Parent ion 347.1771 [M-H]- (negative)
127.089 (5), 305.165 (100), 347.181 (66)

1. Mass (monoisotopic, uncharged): 348.1838
2. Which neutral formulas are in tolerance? C22H24N2O2 (+1.7 ppm), C10H27F2N6O3P (-1.9 ppm), C14H28F4N2OS (-4.2 ppm), C27H24 (-9.8 ppm), C10H21F5N8 (+9.9 ppm); 43 CHNOPSFCl formulas within 10 ppm
3. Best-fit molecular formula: C22H24N2O2
4. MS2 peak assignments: 305.165 C20H21N2O-; 127.089 C6H11N2O-
5. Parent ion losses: C2H2O (ketene) to 305.165
6. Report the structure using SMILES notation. CC(=O)N(C)CC(=O)NCC1CC2c3ccccc3C1c1ccccc12
7. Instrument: Bruker timsTOF Pro 2
8. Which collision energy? 20 eV
9. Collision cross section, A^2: 190.3
